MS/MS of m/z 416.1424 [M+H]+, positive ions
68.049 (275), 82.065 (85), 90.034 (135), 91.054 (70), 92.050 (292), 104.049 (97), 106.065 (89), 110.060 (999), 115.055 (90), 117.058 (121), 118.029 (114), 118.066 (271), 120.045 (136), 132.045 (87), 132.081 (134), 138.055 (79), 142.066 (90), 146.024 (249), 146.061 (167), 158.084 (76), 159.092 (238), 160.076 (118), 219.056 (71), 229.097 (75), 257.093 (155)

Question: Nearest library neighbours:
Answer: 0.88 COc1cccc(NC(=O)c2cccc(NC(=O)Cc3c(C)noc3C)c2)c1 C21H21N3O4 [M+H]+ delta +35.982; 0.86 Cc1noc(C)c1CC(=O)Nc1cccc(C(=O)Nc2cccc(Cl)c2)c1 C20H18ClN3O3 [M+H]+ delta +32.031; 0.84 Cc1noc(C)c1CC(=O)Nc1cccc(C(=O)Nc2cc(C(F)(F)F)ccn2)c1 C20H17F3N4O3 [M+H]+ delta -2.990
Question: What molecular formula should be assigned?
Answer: C21H19F2N3O4
Question: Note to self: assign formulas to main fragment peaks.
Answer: 146.061 C9H8NO+, 118.066 C8H8N+, 110.060 C6H8NO+, 92.050 C6H6N+, 68.049 C4H6N+
Question: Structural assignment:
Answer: Cc1noc(C)c1CC(=O)Nc1cccc(C(=O)Nc2cccc(OC(F)F)c2)c1
Question: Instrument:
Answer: Bruker timsTOF Pro 2
Question: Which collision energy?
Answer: 60 eV
Question: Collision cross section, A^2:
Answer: 195.2
